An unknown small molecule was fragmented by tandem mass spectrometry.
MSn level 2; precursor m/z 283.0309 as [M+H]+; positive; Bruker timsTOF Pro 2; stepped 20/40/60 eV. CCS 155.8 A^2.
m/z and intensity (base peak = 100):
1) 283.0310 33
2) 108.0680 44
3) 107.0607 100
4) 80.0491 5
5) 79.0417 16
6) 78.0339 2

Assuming [M+H]+, what neutral mass results? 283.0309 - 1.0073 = 282.0236 Da.
Mass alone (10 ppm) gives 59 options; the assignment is C12H11ClN2O2S, error +2.3 ppm, RDBE 8.
Peak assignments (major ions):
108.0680 C6H8N2+, loss of C6H4ClO2S
107.0607 C6H7N2+, loss of C6H5ClO2S
80.0491 C5H6N+, loss of C7H6ClNO2S
79.0417 C5H5N+, loss of C7H7ClNO2S
Fragment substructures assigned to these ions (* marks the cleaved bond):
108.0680 *N(C)c1cccnc1
107.0607 *N(C)c1cccnc1
80.0491 *c1cccnc1
79.0417 *c1cccnc1
Everything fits CN(c1cccnc1)S(=O)(=O)c1ccccc1Cl, a C12H11ClN2O2S molecule.
